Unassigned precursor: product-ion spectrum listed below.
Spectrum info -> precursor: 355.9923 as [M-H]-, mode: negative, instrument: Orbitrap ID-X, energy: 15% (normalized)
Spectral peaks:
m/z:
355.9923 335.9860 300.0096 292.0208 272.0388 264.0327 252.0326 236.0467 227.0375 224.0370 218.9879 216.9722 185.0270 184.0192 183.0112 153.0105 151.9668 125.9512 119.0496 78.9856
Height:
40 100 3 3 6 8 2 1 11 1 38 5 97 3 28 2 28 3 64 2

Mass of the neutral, [M-H]- basis: 355.9923 + 1.0073 = 356.9996 Da
Elemental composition C12H14Cl2FNO4S (-2.5 ppm, RDBE 5), picked from 70 formulas within 5 ppm.
Formulas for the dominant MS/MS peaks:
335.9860 C12H12Cl2NO4S-, loss of hydrogen fluoride (FH)
272.0388 C11H11FNO4S-, loss of CH2Cl2
264.0327 C12H10NO4S-, loss of Cl2FH3
227.0375 C10H11O4S-, loss of C2H2Cl2FN
185.0270 C8H9O3S-, loss of C4H4Cl2FNO
183.0112 C8H7O3S-, loss of C4H6Cl2FNO
151.9668 C4H4Cl2NO-, loss of C8H9FO3S
The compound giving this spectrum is Florfenicol, C12H14Cl2FNO4S, SMILES CS(=O)(=O)c1ccc(C(O)C(CF)NC(=O)C(Cl)Cl)cc1.
Which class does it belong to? Benzene and substituted derivatives / Benzenesulfonyl compounds
